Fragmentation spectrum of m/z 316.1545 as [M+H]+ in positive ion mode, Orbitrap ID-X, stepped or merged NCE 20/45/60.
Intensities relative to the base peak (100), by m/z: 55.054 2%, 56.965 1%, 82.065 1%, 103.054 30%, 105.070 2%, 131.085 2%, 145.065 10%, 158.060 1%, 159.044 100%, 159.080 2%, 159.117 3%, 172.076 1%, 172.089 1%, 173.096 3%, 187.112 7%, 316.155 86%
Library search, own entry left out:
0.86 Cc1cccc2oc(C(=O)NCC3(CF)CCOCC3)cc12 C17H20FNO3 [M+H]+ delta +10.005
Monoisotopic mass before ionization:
315.1471
Formula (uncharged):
C18H21NO4
Structure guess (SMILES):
Cc1cccc2oc(C(=O)N3CC(C)(C)OC4COCC43)cc12
